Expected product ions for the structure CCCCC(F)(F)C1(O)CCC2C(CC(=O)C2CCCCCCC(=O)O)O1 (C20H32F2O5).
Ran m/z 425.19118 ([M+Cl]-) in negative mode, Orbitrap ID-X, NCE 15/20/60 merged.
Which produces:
         MZ  norm. int.
  109.06558           2
  202.09909           2
  209.11774          10
  331.18992          16
  351.19623          19
  371.20208          48
  389.21275         100
  425.18793           2
